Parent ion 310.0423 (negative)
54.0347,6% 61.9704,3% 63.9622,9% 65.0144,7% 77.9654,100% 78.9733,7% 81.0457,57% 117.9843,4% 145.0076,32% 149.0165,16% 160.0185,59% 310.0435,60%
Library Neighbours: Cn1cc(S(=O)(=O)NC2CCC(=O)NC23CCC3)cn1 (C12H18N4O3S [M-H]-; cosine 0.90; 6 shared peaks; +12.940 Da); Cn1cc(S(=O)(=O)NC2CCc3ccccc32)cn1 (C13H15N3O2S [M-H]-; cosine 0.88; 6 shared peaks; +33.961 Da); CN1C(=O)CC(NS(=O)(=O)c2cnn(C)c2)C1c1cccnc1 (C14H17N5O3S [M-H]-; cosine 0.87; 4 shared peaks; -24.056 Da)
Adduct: [M-H]-
Neutral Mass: 311.0495
Candidate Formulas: C13H14ClN3O2S (+0.2 ppm), C6H13F4N5OS2 (-0.6 ppm), C12H14N3O3PS (+0.7 ppm), C13H11ClF5N (-1.4 ppm), C10H9N5O7 (-2.0 ppm); 37 CHNOPSFCl formulas within 5 ppm
Formula: C13H14ClN3O2S
Groups: sulfonamide; benzene ring; pyrazole; aryl chloride
Smiles: Cn1cc(S(=O)(=O)NC2CCc3c(Cl)cccc32)cn1
Instrument: Orbitrap ID-X, MSn scans merged into one pseudo-MS2
Collision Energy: stepped or merged NCE 20/30/40/60
